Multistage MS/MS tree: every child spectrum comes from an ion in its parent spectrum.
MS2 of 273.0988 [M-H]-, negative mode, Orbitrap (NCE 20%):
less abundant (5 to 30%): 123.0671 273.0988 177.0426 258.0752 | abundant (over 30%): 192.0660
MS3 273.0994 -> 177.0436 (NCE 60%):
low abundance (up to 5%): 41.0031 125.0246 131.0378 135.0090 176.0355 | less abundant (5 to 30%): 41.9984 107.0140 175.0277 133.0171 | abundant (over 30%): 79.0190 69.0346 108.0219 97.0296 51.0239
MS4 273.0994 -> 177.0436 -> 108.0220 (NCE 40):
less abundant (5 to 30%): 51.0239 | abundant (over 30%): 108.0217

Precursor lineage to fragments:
C13H13N4O3- -(C4H6N3)-> C9H7NO3- -(C3H3NO)-> C6H4O2-
1. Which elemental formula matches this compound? C13H14N4O3
2. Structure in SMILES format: COc1ccc(O)c(C(=O)N2CCn3cnnc3C2)c1
